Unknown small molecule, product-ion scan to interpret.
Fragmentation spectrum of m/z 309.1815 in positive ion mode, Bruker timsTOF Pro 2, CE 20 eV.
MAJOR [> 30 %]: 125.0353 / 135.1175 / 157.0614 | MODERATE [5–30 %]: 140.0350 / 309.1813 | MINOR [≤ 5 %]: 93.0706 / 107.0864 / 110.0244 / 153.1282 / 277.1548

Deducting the [M+H]+ adduct from the precursor gives 309.1815 - 1.0073 = 308.1742 Da.
Filtering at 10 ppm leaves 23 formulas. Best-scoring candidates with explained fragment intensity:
C16H24N2O4 +2.0 ppm, 99%
C14H26F2N2OS +2.7 ppm, 79%
C10H25N6O3P +5.3 ppm, 71%
C9H21FN8O3 +7.0 ppm, 70%
Unlike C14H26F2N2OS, C16H24N2O4 can explain m/z 125.0353, namely as C5H5N2O2+.
C16H24N2O4 accounts for the largest share of fragment intensity and is selected (+2.0 ppm, RDBE 6).
Reading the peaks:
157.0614 C6H9N2O3+, loss of C10H16O
140.0350 C6H6NO3+, loss of C10H19NO
135.1175 C10H15+, loss of C6H10N2O4
125.0353 C5H5N2O2+, loss of C11H20O2
Record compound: methyl 5-[(4-cyclohexylbutanamido)methyl]-1,3-oxazole-4-carboxylate [C16H24N2O4] COC(=O)c1ncoc1CNC(=O)CCCC1CCCCC1
